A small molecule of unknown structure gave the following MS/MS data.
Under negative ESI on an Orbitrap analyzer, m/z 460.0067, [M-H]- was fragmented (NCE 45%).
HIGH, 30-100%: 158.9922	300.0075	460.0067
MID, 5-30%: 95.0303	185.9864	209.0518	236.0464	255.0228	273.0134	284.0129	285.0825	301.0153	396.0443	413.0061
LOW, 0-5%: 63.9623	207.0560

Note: [M-H]- assumed; M = 460.0067 + 1.0073 = 461.0140 Da.
Elemental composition C19H12FN3O6S2 (-2.6 ppm, RDBE 15), picked from 192 formulas within 5 ppm.
Interpreting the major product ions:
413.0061 C19H10FN2O4S2-, loss of HNO2
284.0129 C13H6N3O3S-, loss of C6H5FO3S
273.0134 C13H6FN2O2S-, loss of C6H5NO4S
255.0228 C13H7N2O2S-, loss of C6H4FNO4S
185.9864 C6H4NO4S-, loss of C13H7FN2O2S
158.9922 C6H4FO2S-, loss of C13H7N3O4S
95.0303 C6H4F-, loss of C13H7N3O6S2
Fragment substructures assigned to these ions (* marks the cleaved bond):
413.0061 *c1cccc(S(=O)(=O)n2cccc2C=C(C#N)S(=O)(=O)c2ccc(F)cc2)c1
284.0129 *C(C#N)=Cc1cccn1S(=O)(=O)c1cccc([N+](*)=O)c1
273.0134 *n1cccc1C=C(C#N)S(=O)(=O)c1ccc(F)cc1
185.9864 *S(=O)(=O)c1cccc([N+](=O)[O-])c1
Hit: AMZ30, C19H12FN3O6S2, O=S(=O)(c1cccc([N+](=O)[O-])c1)n1cccc1C=C(C#N)S(=O)(=O)c1ccc(F)cc1
